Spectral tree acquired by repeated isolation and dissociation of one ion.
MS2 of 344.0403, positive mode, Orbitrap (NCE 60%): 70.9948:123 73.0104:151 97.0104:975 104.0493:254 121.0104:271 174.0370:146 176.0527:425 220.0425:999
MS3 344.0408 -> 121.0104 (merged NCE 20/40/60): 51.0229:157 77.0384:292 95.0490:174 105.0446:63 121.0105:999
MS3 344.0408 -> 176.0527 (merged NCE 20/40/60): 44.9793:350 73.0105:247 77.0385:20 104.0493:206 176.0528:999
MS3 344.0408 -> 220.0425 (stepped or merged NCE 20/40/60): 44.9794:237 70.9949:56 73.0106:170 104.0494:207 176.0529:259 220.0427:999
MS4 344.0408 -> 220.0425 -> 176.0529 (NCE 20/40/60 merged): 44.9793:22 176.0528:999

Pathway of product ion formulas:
C17H14NO3S2+ -(C7H4O3S)-> C10H10NS+
C17H14NO3S2+ -(C6H4OS)-> C11H10NO2S+ -(CO2)-> C10H10NS+
1. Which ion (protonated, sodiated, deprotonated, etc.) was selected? [M+H]+
2. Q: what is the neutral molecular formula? C17H13NO3S2
3. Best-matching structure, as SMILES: Cc1nc(-c2ccccc2)sc1C(=O)OCC(=O)c1cccs1
